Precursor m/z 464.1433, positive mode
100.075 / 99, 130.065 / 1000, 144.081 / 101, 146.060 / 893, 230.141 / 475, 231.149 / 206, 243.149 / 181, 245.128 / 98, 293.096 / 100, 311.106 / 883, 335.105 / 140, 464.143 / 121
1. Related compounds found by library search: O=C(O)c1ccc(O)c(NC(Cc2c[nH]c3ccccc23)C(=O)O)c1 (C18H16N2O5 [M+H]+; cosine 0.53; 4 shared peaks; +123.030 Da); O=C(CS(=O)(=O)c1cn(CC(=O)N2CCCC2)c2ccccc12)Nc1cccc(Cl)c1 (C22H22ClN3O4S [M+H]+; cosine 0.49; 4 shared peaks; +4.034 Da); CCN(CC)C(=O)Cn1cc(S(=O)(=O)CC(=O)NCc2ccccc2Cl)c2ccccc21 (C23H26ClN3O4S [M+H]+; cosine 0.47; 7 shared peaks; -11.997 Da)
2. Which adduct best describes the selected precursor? [M+H]+
3. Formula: C22H23F2N3O4S
4. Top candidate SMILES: CCN(CC)C(=O)Cn1cc(S(=O)(=O)CC(=O)Nc2ccc(F)cc2F)c2ccccc21
5. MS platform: Orbitrap ID-X
6. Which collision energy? stepped or merged NCE 20/30/60
